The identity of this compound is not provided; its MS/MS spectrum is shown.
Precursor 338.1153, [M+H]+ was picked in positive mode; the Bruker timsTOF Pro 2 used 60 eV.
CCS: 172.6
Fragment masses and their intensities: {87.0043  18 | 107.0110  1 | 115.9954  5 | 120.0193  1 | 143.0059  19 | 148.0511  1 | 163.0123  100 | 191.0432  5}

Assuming [M+H]+, what neutral mass results? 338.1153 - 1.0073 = 337.1080 Da.
Mass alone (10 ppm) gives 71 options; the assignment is C13H18F3N3O2S, error +2.5 ppm, RDBE 5.
How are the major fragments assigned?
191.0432 C7H6F3N2O+, loss of C6H13NOS
163.0123 C5H2F3N2O+, loss of C8H17NOS
Substructures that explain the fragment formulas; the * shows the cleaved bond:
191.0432 *C(=O)c1cn(CC)nc1C(F)(F)F
163.0123 *C(=O)c1cn(*)nc1C(F)(F)F
Correct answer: c1(C(=O)N2CC(C)S(=O)C(C)C2)cn(CC)nc1C(F)(F)F with formula C13H18F3N3O2S
